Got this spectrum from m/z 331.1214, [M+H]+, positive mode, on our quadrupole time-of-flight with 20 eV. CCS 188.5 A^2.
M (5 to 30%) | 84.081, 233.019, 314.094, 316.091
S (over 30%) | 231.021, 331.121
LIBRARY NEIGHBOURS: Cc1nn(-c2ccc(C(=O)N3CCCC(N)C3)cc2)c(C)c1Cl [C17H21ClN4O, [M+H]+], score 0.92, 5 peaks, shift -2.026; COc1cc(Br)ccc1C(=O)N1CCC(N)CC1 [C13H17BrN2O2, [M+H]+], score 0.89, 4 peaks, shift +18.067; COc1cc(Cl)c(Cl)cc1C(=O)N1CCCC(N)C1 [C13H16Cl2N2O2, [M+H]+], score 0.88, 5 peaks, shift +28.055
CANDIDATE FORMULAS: C18H19ClN2O2 (+1.9 ppm), C24H14N2 (-4.8 ppm), C16H23FO2S2 (+5.4 ppm), C11H24ClFN4S2 (+8.0 ppm), C16H18ClF3N2 (+9.3 ppm); 65 CHNOPSFCl formulas within 10 ppm
FORMULA: C18H19ClN2O2
FRAGMENTS: 314.094 C18H17ClNO2+, 231.021 C13H8ClO2+, 84.081 C5H10N+
SMILES: NC1CCCN(C(=O)c2ccc(Oc3cccc(Cl)c3)cc2)C1
NAME: 1-[4-(3-chlorophenoxy)benzoyl]piperidin-3-amine
